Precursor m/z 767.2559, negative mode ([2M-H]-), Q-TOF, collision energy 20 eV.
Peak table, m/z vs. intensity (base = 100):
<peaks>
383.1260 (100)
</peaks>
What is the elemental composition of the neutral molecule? C20H20N2O6. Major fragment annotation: 383.1260 C20H19N2O6-.
